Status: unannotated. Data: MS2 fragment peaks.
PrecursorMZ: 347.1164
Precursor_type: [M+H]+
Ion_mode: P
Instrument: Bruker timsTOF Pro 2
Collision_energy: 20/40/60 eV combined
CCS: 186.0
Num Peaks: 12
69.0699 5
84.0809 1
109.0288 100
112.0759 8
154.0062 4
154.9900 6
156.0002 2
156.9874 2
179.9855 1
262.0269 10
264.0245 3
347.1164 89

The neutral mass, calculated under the [M+H]+ assumption, is 347.1164 - 1.0073 = 346.1091 Da.
Even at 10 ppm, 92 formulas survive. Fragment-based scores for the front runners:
C11H19ClN8OS +0.1 ppm, 98%
C18H19ClN2O3 +2.0 ppm, 95%
C17H19N2O4P +2.5 ppm, 97%
C16H15FN4O4 +4.0 ppm, 97%
C18H19ClN2O3 or C11H19ClN8OS? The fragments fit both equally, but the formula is C18H19ClN2O3 (+2.0 ppm, RDBE 10).
Here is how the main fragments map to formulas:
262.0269 C13H9ClNO3+, loss of piperidine (C5H11N)
154.0062 C7H5ClNO+, loss of C11H15NO2
112.0759 C6H10NO+, loss of C12H10ClNO2
109.0288 C6H5O2+, loss of C12H15ClN2O
69.0699 C5H9+, loss of C13H11ClN2O3
Assign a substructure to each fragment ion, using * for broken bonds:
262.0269 *C(=O)c1ccc(NC(=O)c2ccoc2C)cc1Cl
112.0759 *C(=O)N1CCCCC1
109.0288 *C(=O)c1ccoc1C
69.0699 *CCCCC*
Structure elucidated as Cc1occc1C(=O)Nc1ccc(C(=O)N2CCCCC2)c(Cl)c1; its formula is C18H19ClN2O3.
